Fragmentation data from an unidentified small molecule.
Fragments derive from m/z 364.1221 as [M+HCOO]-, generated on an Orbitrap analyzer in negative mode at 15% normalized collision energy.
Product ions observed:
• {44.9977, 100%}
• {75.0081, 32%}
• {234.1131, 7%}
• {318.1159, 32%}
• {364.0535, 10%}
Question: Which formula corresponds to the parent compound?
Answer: C17H21NO3S
Question: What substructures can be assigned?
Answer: amide; alcohol; benzene ring; thiophene
Question: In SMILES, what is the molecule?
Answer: CC(C)c1ccc(OCC(=O)NCC(O)c2cccs2)cc1
